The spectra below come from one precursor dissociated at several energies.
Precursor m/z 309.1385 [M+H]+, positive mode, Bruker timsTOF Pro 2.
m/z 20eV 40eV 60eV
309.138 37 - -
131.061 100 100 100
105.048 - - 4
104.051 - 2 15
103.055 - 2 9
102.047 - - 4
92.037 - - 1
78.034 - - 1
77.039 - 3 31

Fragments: 131.061 C8H7N2+, 77.039 C6H5+
Formula: C14H20N4O2S
Smiles: CCNS(=O)(=O)C1CCN(Cc2cccc3cn[nH]c23)C1
